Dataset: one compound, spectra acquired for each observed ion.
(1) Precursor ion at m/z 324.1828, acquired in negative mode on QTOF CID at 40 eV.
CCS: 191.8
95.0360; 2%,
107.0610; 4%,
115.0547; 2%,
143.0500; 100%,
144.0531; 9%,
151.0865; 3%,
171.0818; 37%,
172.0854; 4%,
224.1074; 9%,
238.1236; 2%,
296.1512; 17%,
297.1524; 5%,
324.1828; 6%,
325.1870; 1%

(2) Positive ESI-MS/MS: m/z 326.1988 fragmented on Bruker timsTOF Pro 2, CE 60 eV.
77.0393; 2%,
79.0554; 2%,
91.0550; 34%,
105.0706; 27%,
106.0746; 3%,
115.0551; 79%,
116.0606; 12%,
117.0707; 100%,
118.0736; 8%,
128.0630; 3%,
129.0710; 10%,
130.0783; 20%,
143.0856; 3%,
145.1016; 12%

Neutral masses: 325.1901 from 324.1828 as [M-H]-, 325.1915 from 326.1988 as [M+H]+.
{"formula": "C18H23N5O", "fragments": "from the [M+H]+ precursor, 130.0783 C10H10+; 117.0707 C9H9+; 115.0551 C9H7+; 105.0706 C8H9+; 91.0550 C7H7+", "smiles": "Cc1ccccc1C1(C(=O)N2CCCC(c3nnn[nH]3)C2)CCC1"}
